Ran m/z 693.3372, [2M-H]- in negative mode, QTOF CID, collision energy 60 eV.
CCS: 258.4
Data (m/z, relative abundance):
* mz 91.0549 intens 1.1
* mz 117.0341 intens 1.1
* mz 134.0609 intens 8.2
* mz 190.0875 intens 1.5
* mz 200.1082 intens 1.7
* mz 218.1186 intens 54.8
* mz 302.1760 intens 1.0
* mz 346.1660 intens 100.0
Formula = C19H25NO5
Precursor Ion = C38H49N2O10-
Fragments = 346.1660 C19H24NO5-; 218.1186 C13H16NO2-; 134.0609 C8H8NO-
Smiles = O=C(O)c1cccc(CC(=O)N2CCC(OCC3CCCO3)CC2)c1
Name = 3-(2-oxo-2-{4-[(oxolan-2-yl)methoxy]piperidin-1-yl}ethyl)benzoic acid
